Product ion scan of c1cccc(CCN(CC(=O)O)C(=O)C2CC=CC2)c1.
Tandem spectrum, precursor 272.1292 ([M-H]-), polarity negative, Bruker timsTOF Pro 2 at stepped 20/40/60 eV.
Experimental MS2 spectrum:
strong [>30%]	124.076 [C7H10NO-] / 178.088 [C10H12NO2-] / 272.129 [C16H18NO3-]
medium [5-30%]	74.024 [C2H4NO2-] / 91.055 [C7H7-] / 136.076 [C8H10NO-] / 168.066 [C8H10NO3-]
Ion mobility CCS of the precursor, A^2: 181.4
